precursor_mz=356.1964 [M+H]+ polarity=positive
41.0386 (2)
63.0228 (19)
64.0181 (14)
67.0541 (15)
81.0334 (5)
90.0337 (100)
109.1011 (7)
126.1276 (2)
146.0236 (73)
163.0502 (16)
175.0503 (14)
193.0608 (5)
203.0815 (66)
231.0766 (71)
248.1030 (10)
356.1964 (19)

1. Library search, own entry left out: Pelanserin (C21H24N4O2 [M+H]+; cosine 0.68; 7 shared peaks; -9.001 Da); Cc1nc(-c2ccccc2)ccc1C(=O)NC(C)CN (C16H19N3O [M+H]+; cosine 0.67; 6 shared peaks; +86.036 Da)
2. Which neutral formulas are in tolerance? C17H29ClF3NO (+0.4 ppm), C15H26ClN7O (+1.1 ppm), C20H25N3O3 (-1.3 ppm), C15H25F4N3O2 (+2.3 ppm), C14H30ClN3O5 (+4.9 ppm); 21 CHNOPSFCl formulas within 5 ppm
3. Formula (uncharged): C20H25N3O3
4. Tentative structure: O=C(CCCn1c(=O)[nH]c2ccccc2c1=O)NCCC1=CCCCC1
5. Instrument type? Orbitrap ID-X, MSn scans merged into one pseudo-MS2
6. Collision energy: merged NCE 20/30/40/60
